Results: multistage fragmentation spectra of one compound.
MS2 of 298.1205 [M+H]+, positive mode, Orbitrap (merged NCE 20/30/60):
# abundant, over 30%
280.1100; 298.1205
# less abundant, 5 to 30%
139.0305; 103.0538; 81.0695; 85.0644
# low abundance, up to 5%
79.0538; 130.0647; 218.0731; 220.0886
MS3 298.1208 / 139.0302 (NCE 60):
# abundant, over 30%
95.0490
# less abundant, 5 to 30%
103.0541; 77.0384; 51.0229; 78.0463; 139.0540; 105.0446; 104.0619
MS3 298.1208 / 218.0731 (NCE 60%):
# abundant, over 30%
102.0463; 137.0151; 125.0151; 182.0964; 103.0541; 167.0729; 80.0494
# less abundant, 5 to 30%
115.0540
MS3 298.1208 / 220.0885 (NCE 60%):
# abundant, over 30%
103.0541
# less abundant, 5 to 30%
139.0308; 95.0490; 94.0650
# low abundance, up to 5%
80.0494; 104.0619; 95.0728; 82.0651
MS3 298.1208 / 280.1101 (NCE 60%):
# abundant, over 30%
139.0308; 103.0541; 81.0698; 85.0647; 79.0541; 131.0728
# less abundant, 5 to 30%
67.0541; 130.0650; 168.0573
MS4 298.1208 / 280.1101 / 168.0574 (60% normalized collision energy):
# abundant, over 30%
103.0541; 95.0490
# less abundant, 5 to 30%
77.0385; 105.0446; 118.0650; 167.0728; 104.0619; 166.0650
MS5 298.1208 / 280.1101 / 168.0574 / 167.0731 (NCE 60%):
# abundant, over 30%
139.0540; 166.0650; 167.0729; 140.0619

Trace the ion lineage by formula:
C15H21ClNO3+, minus C7H13NO3 gives C8H8Cl+
C15H21ClNO3+, minus C2H8O3 gives C13H13ClN+
C15H21ClNO3+, minus C2H6O3 gives C13H15ClN+
C15H21ClNO3+, minus H2O gives C15H19ClNO2+, minus C6H8O2 gives C9H11ClN+
{"formula": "C15H20ClNO3", "smiles": "O=C(O)CC1CCN(CC(O)c2cccc(Cl)c2)CC1"}
